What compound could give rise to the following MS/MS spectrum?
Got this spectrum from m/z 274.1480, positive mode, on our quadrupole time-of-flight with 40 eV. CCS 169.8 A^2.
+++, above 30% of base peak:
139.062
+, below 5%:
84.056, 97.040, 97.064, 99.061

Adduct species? [M+H]+
If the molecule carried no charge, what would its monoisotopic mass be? 273.1401
Formula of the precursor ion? C11H18F2N5O+
Main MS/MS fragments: 139.062 C5H7N4O+; 97.064 C6H9O+; 84.056 C3H6N3+
Note: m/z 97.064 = C6H9O+
Going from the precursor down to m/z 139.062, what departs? C6H11F2N
What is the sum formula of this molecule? C11H17F2N5O
In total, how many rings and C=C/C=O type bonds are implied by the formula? 5
Can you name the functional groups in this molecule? urea
Proposed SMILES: Cn1nncc1CNC(=O)NC1CCC(F)(F)CC1
